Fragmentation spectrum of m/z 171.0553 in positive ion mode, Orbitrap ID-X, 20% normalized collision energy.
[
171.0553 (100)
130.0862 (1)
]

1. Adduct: [M+H-H2O]+
2. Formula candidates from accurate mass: C10H8N2O2 (+0.1 ppm), C7H12ClF3 (+3.3 ppm), C5H9ClN6 (+4.6 ppm), C5H11F3N2S (-4.9 ppm)
3. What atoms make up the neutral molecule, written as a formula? C10H8N2O2
4. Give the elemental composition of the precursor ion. C10H7N2O+
